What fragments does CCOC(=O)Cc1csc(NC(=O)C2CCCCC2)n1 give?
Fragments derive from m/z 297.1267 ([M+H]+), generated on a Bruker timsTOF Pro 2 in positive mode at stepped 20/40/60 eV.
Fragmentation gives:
> 30 %: [113.0172,187.0546,297.1277]
5–30 %: [83.0857,141.0124,189.0513,223.0907]
≤ 5 %: [70.9952]
CCS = 174.8
